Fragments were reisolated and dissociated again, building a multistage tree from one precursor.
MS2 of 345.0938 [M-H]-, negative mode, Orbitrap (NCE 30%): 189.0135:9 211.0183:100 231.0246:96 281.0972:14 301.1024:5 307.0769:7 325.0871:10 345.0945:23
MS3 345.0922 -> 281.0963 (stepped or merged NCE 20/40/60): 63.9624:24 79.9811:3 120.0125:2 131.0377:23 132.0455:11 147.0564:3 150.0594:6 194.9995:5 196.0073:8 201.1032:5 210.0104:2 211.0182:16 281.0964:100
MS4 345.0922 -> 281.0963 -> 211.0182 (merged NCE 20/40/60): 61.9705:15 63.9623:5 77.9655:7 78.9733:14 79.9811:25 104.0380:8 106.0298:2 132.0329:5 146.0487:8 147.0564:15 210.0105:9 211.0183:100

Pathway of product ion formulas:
C14H18FN2O5S- -(CHFO2)-> C13H17N2O3S- -(C5H10)-> C8H7N2O3S-
{"formula": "C14H19FN2O5S", "smiles": "CC(=O)Nc1cc(S(=O)(=O)NC(C)(C)CCC(=O)O)ccc1F"}
